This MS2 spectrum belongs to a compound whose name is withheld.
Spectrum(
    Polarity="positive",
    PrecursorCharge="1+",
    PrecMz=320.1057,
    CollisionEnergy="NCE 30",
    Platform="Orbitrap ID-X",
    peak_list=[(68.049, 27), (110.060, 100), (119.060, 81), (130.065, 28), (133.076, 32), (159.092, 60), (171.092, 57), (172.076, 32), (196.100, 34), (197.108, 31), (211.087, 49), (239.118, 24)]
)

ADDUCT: [M+H]+
FORMULA: C15H17N3O3S
SMILES: o1nc(C)c(CN2c3ccccc3N(C3CC3)S2(=O)=O)c1C
